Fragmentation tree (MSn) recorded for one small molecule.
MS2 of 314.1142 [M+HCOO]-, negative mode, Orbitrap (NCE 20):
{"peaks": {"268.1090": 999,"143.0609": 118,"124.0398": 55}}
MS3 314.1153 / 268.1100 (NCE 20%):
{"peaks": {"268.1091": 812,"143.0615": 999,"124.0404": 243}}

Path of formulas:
C16H16N3O4-, minus CH2O2 gives C15H14N3O2-
Question: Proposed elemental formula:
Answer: C15H15N3O2
Question: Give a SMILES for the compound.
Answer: O=C(CNC(=O)C1CC1)Nc1cccc2ncccc12
